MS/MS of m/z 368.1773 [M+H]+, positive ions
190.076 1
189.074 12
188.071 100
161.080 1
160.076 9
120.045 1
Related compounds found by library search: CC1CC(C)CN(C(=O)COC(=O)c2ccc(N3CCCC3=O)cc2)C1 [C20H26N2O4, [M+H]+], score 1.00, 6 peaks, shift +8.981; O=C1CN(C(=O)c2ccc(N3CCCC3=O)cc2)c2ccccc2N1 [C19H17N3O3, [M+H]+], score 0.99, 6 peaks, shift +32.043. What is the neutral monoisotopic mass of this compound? 367.1696. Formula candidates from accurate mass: C12H25N5O8 (-0.8 ppm), C21H22FN3O2 (+1.1 ppm), C10H24F3N5O6 (+5.9 ppm), C10H22FN9O5 (-7.5 ppm); 61 CHNOPSFCl formulas within 10 ppm. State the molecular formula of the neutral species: C21H22FN3O2. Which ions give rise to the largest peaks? 188.071 C11H10NO2+; 160.076 C10H10NO+. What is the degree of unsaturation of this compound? 12. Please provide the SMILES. O=C(c1ccc(N2CCCC2=O)cc1)N1CCN(c2ccccc2F)CC1. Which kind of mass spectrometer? Bruker timsTOF Pro 2. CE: 40 eV. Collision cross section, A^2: 195.3.
